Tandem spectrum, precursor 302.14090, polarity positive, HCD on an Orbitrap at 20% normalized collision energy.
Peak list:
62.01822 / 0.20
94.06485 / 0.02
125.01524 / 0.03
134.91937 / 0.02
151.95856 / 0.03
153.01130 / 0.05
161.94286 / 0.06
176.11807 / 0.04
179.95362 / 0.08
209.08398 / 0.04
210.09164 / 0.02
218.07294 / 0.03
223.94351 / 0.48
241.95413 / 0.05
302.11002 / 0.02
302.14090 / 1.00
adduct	[M+H]+
formula	C17H20ClN3
precursor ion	C17H21ClN3+
smiles	Clc1cccc(CN2CCN(Cc3cccnc3)CC2)c1
